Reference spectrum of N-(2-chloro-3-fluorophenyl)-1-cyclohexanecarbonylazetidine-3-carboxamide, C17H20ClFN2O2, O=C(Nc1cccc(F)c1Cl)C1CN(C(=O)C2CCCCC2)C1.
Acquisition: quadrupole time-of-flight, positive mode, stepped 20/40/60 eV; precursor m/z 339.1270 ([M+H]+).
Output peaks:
83.0862 53 C6H11+
111.0484 3 C6H6FN+
111.0812 5 C7H11O+
146.0174 6 C6H6ClFN+
158.0172 6 C7H6ClFN+
200.0280 28 C9H8ClFNO+
229.0545 100 C10H11ClFN2O+
339.1275 49 C17H21ClFN2O2+
Collision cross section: 268.6
